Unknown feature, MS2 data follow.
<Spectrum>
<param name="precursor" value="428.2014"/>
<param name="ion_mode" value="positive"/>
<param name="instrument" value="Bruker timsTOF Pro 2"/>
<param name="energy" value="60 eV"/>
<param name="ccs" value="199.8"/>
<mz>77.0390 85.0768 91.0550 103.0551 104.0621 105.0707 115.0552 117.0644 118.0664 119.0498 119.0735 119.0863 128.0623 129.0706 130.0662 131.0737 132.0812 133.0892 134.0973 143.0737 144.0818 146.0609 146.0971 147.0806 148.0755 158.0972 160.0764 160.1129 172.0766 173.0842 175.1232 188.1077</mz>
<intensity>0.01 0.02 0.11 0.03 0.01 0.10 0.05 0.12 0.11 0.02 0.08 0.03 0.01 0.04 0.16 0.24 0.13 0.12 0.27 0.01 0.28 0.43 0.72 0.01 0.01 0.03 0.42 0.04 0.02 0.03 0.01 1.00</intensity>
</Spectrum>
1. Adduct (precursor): [M+H]+
2. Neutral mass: 427.1930
3. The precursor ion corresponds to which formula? C23H30N3O3S+
4. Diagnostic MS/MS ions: 91.0550 = benzyl/tropylium
5. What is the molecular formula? C23H29N3O3S
6. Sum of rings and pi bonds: 11
7. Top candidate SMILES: CC(=O)N1CCC(C)c2ccc(S(=O)(=O)N3CCN(C)CC3c3ccccc3)cc21
